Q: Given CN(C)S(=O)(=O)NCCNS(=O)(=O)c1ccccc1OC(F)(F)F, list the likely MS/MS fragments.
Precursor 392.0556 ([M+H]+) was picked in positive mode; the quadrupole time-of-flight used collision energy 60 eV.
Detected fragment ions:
LARGE:
95.0298	108.0118	115.0017
MEDIUM:
74.0159	75.0235	83.0299	92.0265	111.0245	123.0356	142.9968	158.0179	208.9882
